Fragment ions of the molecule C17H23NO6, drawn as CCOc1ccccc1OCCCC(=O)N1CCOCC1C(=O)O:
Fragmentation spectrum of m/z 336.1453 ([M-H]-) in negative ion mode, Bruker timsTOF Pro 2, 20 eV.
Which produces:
108.0218:56[C6H4O2-] 109.0293:216[C6H5O2-] 130.0508:204[C5H8NO3-] 137.0608:999[C8H9O2-] 223.0972:28 336.1445:308[C17H22NO6-]
CCS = 182.2
